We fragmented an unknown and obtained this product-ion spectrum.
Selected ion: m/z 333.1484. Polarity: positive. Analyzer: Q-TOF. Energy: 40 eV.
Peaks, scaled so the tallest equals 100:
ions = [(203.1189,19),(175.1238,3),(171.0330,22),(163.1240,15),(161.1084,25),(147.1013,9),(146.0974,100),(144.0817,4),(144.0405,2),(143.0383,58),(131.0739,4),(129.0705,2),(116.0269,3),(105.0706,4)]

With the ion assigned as [M+H]+, the free molecule has mass 333.1484 - 1.0073 = 332.1411.
How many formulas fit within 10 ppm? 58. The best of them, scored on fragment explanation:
C12H18F2N6O3 +0.8 ppm, 90%
C14H22ClFN4O2 -1.2 ppm, 90%
C17H21ClN4O +2.2 ppm, 96%
C9H19F3N6O4 -2.6 ppm, 89%
Note: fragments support C17H21ClN4O best. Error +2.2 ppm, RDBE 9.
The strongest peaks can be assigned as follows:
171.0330 C7H8ClN2O+, loss of C10H14N2
146.0974 C10H12N+, loss of C7H10ClN3O
144.0817 C10H10N+, loss of C7H12ClN3O
143.0383 C6H8ClN2+, loss of C11H14N2O
131.0739 C9H9N+, loss of C8H13ClN3O
Q: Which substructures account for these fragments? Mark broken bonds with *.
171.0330 *C(=O)Cn1nc(C)c(Cl)c1C
146.0974 *Cc1ccc2c(n1)CCCC2
144.0817 *Cc1ccc2c(n1)CCCC2
143.0383 *Cn1nc(C)c(Cl)c1C
Identity: 2-(4-chloro-3,5-dimethyl-1H-pyrazol-1-yl)-N-[(5,6,7,8-tetrahydroquinolin-2-yl)methyl]acetamide, C17H21ClN4O, structure Cc1nn(CC(=O)NCc2ccc3c(n2)CCCC3)c(C)c1Cl.
